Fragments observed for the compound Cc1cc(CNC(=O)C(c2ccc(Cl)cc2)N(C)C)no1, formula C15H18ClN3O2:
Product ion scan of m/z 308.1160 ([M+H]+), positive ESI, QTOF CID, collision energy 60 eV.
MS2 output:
168.0578:100 C9H11ClN+
125.0156:91 C7H6Cl+
152.0265:42 C8H7ClN+
132.0812:14 C9H10N+
143.0732:12 C10H9N+
117.0577:11 C8H7N+
110.9999:10 C6H4Cl+
115.0544:10 C9H7+
116.0618:9 C9H8+
89.0392:8 C7H5+
138.0115:8 C7H5ClN+
98.9998:5
156.0812:4
91.0546:4 C7H7+
101.0387:4
102.0463:4
149.0155:3 C9H6Cl+
77.0393:3 C6H5+
140.0266:3 C7H7ClN+
166.0429:3 C9H9ClN+
Collision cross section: 174.2
